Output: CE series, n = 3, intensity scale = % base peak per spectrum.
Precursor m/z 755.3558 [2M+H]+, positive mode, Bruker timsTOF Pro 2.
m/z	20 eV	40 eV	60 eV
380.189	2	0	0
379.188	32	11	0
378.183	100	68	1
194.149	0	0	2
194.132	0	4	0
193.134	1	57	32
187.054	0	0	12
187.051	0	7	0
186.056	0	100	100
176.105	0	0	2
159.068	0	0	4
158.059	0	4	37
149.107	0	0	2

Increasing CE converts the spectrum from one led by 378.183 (C22H24N3O3+) to one led by 186.056 (C11H8NO2+).
formula	C22H23N3O3
smiles	Cc1c(NC(=O)Cc2cc3ccccc3[nH]c2=O)cccc1N1CCOCC1
